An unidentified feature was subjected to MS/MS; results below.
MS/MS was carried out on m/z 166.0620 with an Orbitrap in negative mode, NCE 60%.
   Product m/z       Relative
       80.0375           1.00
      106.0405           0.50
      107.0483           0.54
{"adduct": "[M-H]-", "neutral_mass": "167.0695", "precursor_ion": "C7H8N3O2-", "fragments": "107.0483 C5H5N3-; 106.0405 C5H4N3-; 80.0375 C4H4N2-", "formula": "C7H9N3O2", "rdbe": "5", "class": "Organic acids and derivatives > Carboxylic acids and derivatives > Amino acids, peptides, and analogues", "np_class": "Alkaloids / Histidine alkaloids / Imidazole alkaloids", "groups": "carboxylic acid, secondary amine, imidazole", "smiles": "c12nc[nH]c1CNC(C(=O)O)C2", "name": "Spinacine", "reported_from": "Panax ginseng"}
